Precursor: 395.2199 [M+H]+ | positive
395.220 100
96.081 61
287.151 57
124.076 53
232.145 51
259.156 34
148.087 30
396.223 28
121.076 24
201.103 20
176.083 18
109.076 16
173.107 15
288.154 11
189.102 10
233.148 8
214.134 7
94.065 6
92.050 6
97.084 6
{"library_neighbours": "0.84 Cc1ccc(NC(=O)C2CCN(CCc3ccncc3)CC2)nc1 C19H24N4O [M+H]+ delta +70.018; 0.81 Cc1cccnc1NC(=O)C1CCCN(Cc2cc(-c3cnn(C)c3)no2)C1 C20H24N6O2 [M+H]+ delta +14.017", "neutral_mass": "394.2117", "candidate_formulas": "C19H39O2PS2 (-0.7 ppm), C21H26N6O2 (+2.3 ppm), C25H30O4 (-4.5 ppm), C18H32F2N2O3S (+6.2 ppm), C12H29F3N6O5 (-6.4 ppm); 65 CHNOPSFCl formulas within 10 ppm", "formula": "C21H26N6O2", "fragments": "287.151 C15H19N4O2+; 124.076 C7H10NO+; 96.081 C6H10N+", "groups": "amide; tertiary amine; pyridine; piperidine; pyrazole", "smiles": "Cc1ccc(NC(=O)C2CCN(Cc3cc(-c4cnn(C)c4C)no3)CC2)nc1", "instrument": "Bruker timsTOF Pro 2", "collision_energy": "stepped 20/40/60 eV", "ccs": "200.2"}
